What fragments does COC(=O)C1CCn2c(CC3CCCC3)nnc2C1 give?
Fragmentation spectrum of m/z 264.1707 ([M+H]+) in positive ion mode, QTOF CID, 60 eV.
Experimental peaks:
m/z,intensité,attribution
78.034,23,
93.045,10,C5H5N2+
95.060,21,
96.056,10,C4H6N3+
122.071,11,C6H8N3+
134.072,71,C7H8N3+
136.087,100,C7H10N3+
204.150,25,C12H18N3+
Collision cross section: 162.8
